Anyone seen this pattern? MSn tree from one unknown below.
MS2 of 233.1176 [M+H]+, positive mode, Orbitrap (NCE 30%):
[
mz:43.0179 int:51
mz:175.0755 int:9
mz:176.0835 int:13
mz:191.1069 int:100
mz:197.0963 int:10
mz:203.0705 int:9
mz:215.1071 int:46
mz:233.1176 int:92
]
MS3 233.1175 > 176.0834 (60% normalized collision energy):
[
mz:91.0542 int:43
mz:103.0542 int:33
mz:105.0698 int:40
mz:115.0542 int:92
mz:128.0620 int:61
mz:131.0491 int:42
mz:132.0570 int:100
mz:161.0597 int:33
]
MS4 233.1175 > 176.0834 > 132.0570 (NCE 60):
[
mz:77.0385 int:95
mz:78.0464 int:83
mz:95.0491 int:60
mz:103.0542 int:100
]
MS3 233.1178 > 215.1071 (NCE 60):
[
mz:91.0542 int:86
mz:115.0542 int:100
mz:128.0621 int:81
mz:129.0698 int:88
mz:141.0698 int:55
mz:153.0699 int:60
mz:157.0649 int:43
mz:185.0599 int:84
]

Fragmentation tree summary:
C14H17O3+ -(C3H5O)-> C11H12O2+ -(C2H4O)-> C9H8O+
C14H17O3+ -(H2O)-> C14H15O2+
Neutral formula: C14H16O3. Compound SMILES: COc1cc2c(cc1C(C)=O)C=CC(C)(C)O2. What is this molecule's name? Encecalin. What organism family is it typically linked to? Asteraceae.
